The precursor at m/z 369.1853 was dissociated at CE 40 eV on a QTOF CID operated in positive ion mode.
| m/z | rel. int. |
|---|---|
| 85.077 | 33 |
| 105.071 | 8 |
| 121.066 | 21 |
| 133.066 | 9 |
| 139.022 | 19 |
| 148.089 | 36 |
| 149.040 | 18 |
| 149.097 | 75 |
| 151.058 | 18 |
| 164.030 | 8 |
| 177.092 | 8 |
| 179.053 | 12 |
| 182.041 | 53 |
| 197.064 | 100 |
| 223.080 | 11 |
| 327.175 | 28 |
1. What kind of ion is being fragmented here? [M+H]+
2. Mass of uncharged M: 368.1770
3. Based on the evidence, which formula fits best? C18H28N2O4S
4. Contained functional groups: amide, sulfonamide, benzene ring, piperazine
5. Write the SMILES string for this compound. CCOc1ccc(C(C)(C)C)cc1S(=O)(=O)N1CCN(C(C)=O)CC1
